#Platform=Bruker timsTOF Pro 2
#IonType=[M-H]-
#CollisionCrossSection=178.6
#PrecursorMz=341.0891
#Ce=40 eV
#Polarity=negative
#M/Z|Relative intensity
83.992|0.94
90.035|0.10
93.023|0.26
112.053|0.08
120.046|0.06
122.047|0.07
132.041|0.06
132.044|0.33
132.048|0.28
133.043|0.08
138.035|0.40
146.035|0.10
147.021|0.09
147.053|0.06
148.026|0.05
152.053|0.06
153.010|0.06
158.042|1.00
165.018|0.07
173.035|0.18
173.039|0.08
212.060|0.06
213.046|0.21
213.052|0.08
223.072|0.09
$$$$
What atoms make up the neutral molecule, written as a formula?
C14H16F2N4O2S
Please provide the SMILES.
CC(NC(=O)NCc1ccnc(OCC(F)F)c1)c1nccs1
